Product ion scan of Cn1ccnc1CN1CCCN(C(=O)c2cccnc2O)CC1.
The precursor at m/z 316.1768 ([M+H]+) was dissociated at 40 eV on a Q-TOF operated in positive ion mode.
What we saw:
|mass/charge|height|
|:-:|:-:|
|70.065|2|
|95.061|65|
|112.100|3|
|113.108|24|
|122.024|35|
|151.050|2|
|165.066|18|
|179.082|15|
|191.082|100|
|234.124|17|
